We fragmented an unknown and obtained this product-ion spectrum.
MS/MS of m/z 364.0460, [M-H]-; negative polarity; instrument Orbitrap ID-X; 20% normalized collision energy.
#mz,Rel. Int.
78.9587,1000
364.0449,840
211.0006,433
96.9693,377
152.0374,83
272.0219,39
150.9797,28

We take [M-H]-, so the intact neutral weighs 364.0460 + 1.0073 = 365.0533 Da.
Of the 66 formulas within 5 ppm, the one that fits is C10H13FN5O7P (-1.1 ppm, RDBE 7).
Taking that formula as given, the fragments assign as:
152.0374 C5H3FN5-, loss of C5H9O7P
96.9693 H2O4P-, loss of C10H10FN5O3; dihydrogen phosphate
78.9587 O3P-, loss of C10H12FN5O4; metaphosphate
Product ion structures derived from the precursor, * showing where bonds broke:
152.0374 *n1cnc2c(N)nc(F)nc21
96.9693 *OP(=O)(O)O
78.9587 *P(=O)(O)O
Molecule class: Purine ribonucleotides
Conclusion: fludarabine phosphate, C10H13FN5O7P, Nc1nc(F)nc2c1ncn2C1OC(COP(=O)(O)O)C(O)C1O.
